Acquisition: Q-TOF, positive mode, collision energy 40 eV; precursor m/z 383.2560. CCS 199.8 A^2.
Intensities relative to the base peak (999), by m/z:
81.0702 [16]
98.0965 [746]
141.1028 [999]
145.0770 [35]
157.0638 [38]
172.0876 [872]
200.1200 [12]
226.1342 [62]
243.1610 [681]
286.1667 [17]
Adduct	[M+H]+
Precursor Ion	C21H31N6O+
Fragments	172.0876 C10H10N3+, 141.1028 C7H13N2O+, 98.0965 C6H12N+
Formula	C21H30N6O
Groups	secondary amine, urea, pyridine, pyrazole
Smiles	CC1(C)Cc2c(cnn2-c2ccncc2)CN(C(=O)NC2CCCCNC2)C1
Name	N-(azepan-3-yl)-7,7-dimethyl-1-(pyridin-4-yl)-1H,4H,5H,6H,7H,8H-pyrazolo[4,3-c]azepine-5-carboxamide
